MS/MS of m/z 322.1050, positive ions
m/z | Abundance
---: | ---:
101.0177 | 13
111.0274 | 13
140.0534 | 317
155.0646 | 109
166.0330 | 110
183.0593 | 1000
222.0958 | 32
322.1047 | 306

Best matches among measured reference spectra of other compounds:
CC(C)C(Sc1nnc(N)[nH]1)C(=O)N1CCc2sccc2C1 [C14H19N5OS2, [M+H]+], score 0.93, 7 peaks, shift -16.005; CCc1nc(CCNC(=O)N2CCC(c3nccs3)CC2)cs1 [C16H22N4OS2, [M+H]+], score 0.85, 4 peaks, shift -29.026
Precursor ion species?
[M+H]+
Assigned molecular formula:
C15H19N3OS2
Which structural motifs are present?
amide; thioether; thiophene; imidazole
Please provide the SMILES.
C(Sc1ncc[nH]1)(C(=O)N1CCc2sccc2C1)C(C)C
Instrument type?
Bruker timsTOF Pro 2
Collision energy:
20 eV
Collision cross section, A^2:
174.9
